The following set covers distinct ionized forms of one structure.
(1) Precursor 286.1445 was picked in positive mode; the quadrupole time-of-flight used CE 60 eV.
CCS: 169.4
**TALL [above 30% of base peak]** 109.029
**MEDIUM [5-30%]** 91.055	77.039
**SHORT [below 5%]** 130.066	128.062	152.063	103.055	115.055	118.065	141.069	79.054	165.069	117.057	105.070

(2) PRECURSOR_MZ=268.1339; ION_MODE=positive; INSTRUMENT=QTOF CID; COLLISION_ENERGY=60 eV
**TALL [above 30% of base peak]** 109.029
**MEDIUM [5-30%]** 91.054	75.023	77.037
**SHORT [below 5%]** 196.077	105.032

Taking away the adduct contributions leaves 285.1372 from 286.1445 as [M+H]+; 285.1372 from 268.1339 as [M+H-H2O]+.
Formula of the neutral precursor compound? C17H19NO3
Which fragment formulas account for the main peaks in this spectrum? from the [M+H-H2O]+ precursor, 196.077 C13H10NO+, 109.029 C6H5O2+, 91.054 C7H7+, 77.037 C6H5+, 75.023 C6H3+
Connectivity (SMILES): Cc1ccc(C(=O)N2CC(C)OC(c3ccccc3)C2)o1
